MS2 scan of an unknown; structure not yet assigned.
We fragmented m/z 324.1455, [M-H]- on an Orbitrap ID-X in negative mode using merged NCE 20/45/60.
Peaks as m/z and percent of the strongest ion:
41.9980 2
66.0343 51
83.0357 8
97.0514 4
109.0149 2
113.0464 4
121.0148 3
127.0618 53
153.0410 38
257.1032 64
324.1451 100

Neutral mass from [M-H]-: 324.1455 + 1.0073 = 325.1528 Da.
My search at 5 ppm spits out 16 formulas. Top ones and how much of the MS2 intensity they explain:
C17H19N5O2 -3.4 ppm, 100%
C10H24N5O5P +3.9 ppm, 81%
C9H21ClFN9O -4.3 ppm, 81%
Fragment-based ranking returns C17H19N5O2; error = -3.4 ppm, RDBE = 11.
Interpreting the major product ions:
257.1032 C13H13N4O2-, loss of C4H5N
153.0410 C5H5N4O2-, loss of C12H13N
127.0618 C4H7N4O-, loss of C13H11NO
113.0464 C3H5N4O-, loss of C14H13NO
97.0514 C3H5N4-, loss of C14H13NO2
83.0357 C2H3N4-, loss of C15H15NO2
66.0343 C4H4N-, loss of C13H14N4O2
Fragment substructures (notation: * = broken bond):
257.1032 *C(CC(=O)Nc1n[nH]c(COC)n1)c1ccccc1
153.0410 *C(=O)Nc1n[nH]c(COC)n1
127.0618 *Nc1n[nH]c(COC)n1
113.0464 *Nc1n[nH]c(CO*)n1
The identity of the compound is c1(C(CC(=O)Nc2n[nH]c(COC)n2)n2cccc2)ccccc1, formula C17H19N5O2.
Positional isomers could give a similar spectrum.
